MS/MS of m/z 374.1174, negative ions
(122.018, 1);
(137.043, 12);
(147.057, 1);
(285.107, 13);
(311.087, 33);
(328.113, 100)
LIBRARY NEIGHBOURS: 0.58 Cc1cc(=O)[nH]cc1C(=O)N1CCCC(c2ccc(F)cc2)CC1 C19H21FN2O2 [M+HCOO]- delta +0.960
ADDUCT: [M+HCOO]-
NEUTRAL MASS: 329.1198
FORMULA: C17H19N3O2S
NEUTRAL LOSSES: CH2O2 (formic acid from the adduct) to 328.113
SMILES: Cc1ccc(C2CC2C(=O)NCc2cccc(NC(N)=O)c2)s1
INSTRUMENT: Bruker timsTOF Pro 2
COLLISION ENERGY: 20/40/60 eV combined
CCS: 193.6
